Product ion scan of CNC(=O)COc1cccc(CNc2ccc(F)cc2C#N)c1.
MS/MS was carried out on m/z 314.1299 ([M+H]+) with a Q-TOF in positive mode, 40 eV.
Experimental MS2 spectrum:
107.050 999
121.065 613 C8H9O+
91.055 427 C7H7+
93.070 205 C7H9+
178.087 95 C10H12NO2+
77.039 93
149.059 29 C9H9O2+
119.050 28
103.054 26 C8H7+
79.055 25
CCS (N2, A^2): 236.8
